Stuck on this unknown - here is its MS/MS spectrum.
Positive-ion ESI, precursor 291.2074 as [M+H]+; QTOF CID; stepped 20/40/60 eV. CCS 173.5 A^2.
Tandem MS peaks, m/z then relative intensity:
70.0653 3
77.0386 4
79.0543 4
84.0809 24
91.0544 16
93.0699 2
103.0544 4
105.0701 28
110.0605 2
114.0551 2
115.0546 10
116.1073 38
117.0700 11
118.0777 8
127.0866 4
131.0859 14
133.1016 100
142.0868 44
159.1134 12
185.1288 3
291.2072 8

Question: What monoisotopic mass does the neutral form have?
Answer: 290.1994
Question: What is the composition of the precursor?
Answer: C17H27N2O2+
Question: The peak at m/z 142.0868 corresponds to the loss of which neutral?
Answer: C10H15N
Question: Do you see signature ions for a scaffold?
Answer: 91.0544 = benzyl/tropylium, 84.0809 = tetrahydropyridinium (piperidine type)
Question: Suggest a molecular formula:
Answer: C17H26N2O2
Question: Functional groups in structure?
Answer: methoxy, urea, benzene ring, piperidine
Question: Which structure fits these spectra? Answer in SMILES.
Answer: COC1CCN(C(=O)NC(C)c2cc(C)ccc2C)CC1
Question: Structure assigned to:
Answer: N-[1-(2,5-dimethylphenyl)ethyl]-4-methoxypiperidine-1-carboxamide
